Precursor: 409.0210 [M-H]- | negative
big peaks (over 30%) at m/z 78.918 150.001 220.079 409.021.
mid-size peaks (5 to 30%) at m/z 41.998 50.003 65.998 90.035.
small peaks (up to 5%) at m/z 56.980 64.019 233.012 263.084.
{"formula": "C17H19BrN2O3S", "groups": "amide; furan; thiophene; aryl bromide", "smiles": "CCCC1CCc2c(sc(NC(=O)c3ccc(Br)o3)c2C(N)=O)C1", "instrument": "Orbitrap ID-X, MSn scans merged into one pseudo-MS2", "collision_energy": "merged NCE 20/40/45/60"}
